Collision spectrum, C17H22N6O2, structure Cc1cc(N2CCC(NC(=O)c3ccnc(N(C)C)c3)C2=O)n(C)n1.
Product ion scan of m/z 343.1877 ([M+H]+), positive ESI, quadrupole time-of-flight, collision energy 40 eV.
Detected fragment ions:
80.050:5[C5H6N+] 94.066:33 112.088:5[C5H10N3+] 121.077:49[C7H9N2+] 124.088:100[C6H10N3+] 137.108:4 149.072:31[C8H9N2O+] 150.103:36[C8H12N3+] 152.119:11[C8H14N3+] 164.119:30[C9H14N3+] 166.098:17[C8H12N3O+] 176.118:4 178.098:3[C9H12N3O+] 192.114:50[C10H14N3O+] 204.113:63[C11H14N3O+] 325.178:3[C17H21N6O+]
